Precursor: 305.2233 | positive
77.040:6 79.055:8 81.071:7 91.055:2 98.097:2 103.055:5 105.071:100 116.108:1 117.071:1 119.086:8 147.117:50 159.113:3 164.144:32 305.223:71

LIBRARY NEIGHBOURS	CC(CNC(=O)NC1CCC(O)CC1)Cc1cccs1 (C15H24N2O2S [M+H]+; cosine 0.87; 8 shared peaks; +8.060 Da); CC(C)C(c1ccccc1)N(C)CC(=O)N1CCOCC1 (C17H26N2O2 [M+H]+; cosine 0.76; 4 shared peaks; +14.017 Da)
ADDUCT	[M+H]+
NEUTRAL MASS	304.2151
FORMULA	C18H28N2O2
DIAGNOSTIC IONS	77.040 = phenyl
RDBE	6
SMILES	C1(O)CCC(NC(=O)NCC(C)(C)c2cccc(C)c2)CC1
INSTRUMENT	Bruker timsTOF Pro 2
COLLISION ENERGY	20/40/60 eV combined
